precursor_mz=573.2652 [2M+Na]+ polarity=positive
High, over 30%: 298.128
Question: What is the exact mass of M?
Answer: 275.1382
Question: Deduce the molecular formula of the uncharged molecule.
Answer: C13H17N5O2
Question: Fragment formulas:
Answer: 298.128 C13H17N5NaO2+
Question: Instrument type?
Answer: Bruker timsTOF Pro 2
Question: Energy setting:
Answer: stepped 20/40/60 eV
Question: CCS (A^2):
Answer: 230.5
